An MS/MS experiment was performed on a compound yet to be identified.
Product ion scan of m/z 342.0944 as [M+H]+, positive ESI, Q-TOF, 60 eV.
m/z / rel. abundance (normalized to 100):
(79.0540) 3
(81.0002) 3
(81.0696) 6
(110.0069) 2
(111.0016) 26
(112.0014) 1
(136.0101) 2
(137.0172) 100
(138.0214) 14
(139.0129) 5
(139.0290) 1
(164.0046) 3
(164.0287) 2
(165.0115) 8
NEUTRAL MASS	341.0868
PRECURSOR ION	C14H20N3O3S2+
FORMULA	C14H19N3O3S2
RDBE	7
SMILES	CS(=O)(=O)C1CCCC(NC(=O)Cc2cn3ccsc3n2)C1
